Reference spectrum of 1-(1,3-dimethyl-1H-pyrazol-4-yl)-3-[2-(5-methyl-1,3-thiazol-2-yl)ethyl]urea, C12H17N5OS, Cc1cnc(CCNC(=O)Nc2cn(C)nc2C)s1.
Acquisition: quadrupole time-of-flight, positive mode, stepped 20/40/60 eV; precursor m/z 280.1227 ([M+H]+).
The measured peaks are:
73.012	122
112.088	292	C5H10N3+
113.030	60	C5H7NS+
114.038	426	C5H8NS+
126.038	872	C6H8NS+
138.067	320	C6H8N3O+
143.064	442	C6H11N2S+
169.044	999	C7H9N2OS+
